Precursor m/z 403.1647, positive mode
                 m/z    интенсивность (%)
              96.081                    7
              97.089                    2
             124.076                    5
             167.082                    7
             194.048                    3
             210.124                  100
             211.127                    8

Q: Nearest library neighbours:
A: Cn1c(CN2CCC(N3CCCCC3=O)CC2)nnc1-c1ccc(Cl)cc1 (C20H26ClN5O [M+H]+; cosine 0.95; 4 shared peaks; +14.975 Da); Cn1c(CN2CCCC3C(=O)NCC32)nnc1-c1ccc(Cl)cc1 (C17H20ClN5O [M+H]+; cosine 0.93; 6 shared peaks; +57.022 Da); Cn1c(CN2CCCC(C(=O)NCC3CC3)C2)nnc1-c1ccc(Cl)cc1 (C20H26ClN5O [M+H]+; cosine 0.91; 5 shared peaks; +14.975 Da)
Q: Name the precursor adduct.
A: [M+H]+
Q: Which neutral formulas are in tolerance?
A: C20H26F3O3P (+0.6 ppm), C19H23ClN6O2 (+0.8 ppm), C14H28F2N4O3S2 (+0.8 ppm), C14H26ClF3N6S (-1.5 ppm), C17H33ClFO3PS (+3.4 ppm); 133 CHNOPSFCl formulas within 10 ppm
Q: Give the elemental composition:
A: C19H23ClN6O2
Q: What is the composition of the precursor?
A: C19H24ClN6O2+
Q: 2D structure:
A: Cn1c(CN2CCC(C3(C)NC(=O)NC3=O)CC2)nnc1-c1ccc(Cl)cc1
Q: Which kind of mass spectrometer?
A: Bruker timsTOF Pro 2
Q: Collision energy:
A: 40 eV
Q: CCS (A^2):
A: 202.7
